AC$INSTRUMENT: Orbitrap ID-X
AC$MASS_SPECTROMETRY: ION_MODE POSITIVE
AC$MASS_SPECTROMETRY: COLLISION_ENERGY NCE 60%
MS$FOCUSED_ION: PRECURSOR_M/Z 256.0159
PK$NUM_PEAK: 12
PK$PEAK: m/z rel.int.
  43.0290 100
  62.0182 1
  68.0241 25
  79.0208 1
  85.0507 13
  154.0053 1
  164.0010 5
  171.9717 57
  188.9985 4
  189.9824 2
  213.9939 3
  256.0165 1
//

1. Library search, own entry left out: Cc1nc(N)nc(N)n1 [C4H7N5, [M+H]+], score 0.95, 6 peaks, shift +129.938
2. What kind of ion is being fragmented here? [M+H]+
3. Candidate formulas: C7H5F4N3OS (-1.3 ppm), C7H6ClN7S (-3.0 ppm), C9H7Cl2N5 (+3.0 ppm), C9H9ClF3NS (-4.0 ppm); 14 CHNOPSFCl formulas within 5 ppm
4. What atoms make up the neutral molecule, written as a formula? C9H7Cl2N5
5. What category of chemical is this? Benzene and substituted derivatives / Halobenzenes
6. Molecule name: Irsogladine
7. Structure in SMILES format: Nc1nc(N)nc(-c2cc(Cl)ccc2Cl)n1
